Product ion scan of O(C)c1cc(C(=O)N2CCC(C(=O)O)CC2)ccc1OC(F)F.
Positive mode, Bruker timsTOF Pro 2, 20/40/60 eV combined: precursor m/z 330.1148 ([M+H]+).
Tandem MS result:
S [over 30%]:
151.039 201.036
M [5 to 30%]:
123.044 330.115
W [up to 5%]:
77.039 95.029 108.021 110.017 173.042
CCS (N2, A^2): 175.1
